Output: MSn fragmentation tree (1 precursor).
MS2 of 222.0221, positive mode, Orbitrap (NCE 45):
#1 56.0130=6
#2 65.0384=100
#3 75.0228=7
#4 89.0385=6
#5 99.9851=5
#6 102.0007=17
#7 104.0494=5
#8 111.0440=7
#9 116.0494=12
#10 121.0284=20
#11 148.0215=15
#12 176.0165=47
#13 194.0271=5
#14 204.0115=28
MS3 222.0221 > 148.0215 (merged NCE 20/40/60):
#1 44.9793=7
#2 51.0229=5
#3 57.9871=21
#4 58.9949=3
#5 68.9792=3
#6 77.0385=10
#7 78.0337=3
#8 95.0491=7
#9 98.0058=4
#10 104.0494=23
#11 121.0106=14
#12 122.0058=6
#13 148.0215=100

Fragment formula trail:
C10H8NO3S+ -(C2H2O3)-> C8H6NS+
{"adduct": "[M+H]+", "formula": "C10H7NO3S", "smiles": "O=C(O)c1cccc(Oc2nccs2)c1"}
